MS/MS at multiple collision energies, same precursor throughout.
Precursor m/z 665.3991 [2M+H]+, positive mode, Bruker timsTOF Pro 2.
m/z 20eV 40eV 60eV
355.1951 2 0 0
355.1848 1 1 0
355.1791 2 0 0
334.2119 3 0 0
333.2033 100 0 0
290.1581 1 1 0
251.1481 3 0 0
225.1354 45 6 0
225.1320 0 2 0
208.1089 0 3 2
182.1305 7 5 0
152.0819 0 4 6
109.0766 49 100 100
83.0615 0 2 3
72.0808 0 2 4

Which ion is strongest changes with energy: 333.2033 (C16H25N6O2+) at the low end, 109.0766 (C6H9N2+) at the high end.
{"formula": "C16H24N6O2", "smiles": "c1(C(C)NC(=O)NC(c2nc(C3CC3)no2)C(C)C)cnn(C)c1"}
